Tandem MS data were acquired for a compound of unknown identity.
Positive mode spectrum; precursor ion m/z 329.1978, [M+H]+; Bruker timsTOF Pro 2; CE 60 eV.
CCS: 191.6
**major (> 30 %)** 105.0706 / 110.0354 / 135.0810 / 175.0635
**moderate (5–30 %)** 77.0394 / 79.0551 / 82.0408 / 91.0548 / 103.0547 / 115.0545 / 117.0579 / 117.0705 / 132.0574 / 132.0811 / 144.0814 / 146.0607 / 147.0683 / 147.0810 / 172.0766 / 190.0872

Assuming [M+H]+, subtracting the adduct gives 329.1978 - 1.0073 = 328.1905 Da for the neutral.
Candidates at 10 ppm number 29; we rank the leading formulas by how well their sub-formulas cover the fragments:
C18H24N4O2 +1.8 ppm, 100%
C13H25ClN8 +4.4 ppm, 94%
C11H21FN10O +6.5 ppm, 87%
C15H25FN4O3 -1.7 ppm, 86%
Selected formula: C18H24N4O2 (error +1.8 ppm, RDBE 9).
Major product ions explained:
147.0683 C7H7N4+, loss of C11H18O2
146.0607 C9H8NO+, loss of C9H17N3O
135.0810 C9H11O+, loss of C9H14N4O
117.0579 C8H7N+, loss of C10H18N3O2
115.0545 C9H7+, loss of C9H18N4O2
110.0354 C4H4N3O+, loss of C14H21NO
105.0706 C8H9+, loss of C10H16N4O2
91.0548 C7H7+, loss of C11H18N4O2; benzyl/tropylium
82.0408 C3H4N3+, loss of C15H21NO2
Structure: COc1cccc2c1CCN(C(=O)Nc1cnn(C(C)(C)C)c1)C2 (C18H24N4O2).
